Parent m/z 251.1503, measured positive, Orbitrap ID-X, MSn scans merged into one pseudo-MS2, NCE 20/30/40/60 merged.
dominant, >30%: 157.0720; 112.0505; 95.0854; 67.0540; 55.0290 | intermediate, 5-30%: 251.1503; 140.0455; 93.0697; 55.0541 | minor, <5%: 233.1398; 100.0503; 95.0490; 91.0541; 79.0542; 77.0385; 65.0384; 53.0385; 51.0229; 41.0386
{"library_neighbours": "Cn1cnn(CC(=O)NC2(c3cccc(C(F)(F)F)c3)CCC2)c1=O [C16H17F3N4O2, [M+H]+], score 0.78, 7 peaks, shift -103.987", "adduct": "[M+H-H2O]+", "candidate_formulas": "C12H20N4O3 (+0.2 ppm), C7H21ClN8O (+3.4 ppm), C9H21FN4O4 (-4.1 ppm); 4 CHNOPSFCl formulas within 5 ppm", "formula": "C12H20N4O3", "smiles": "Cn1cnn(CC(=O)NCC2(O)CCCCC2)c1=O"}
